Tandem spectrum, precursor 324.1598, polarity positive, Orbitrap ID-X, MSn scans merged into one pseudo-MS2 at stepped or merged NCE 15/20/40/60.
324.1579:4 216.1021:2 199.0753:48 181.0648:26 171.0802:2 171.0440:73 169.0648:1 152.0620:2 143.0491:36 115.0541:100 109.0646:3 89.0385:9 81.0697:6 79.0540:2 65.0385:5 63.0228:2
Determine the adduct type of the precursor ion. [M+H]+. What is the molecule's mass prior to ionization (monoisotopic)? 323.1521. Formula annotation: C20H21NO3. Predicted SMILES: CCOc1ccc2ccccc2c1C(=O)NC(C)Cc1ccoc1.
